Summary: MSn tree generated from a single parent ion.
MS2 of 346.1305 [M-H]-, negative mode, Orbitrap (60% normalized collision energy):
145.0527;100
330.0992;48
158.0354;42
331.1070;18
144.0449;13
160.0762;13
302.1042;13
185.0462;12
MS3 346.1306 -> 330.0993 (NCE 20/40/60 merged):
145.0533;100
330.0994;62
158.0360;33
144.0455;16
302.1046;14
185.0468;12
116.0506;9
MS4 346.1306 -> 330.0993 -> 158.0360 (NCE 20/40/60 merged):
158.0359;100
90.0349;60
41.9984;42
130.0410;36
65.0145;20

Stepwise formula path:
C19H16N5O2- -(CH4)-> C18H12N5O2-
{"formula": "C19H17N5O2", "smiles": "c1cc(NC(=O)c2ccc3c(c2)C(C)(C)C(=O)N3)ccc1-n1cnnc1"}
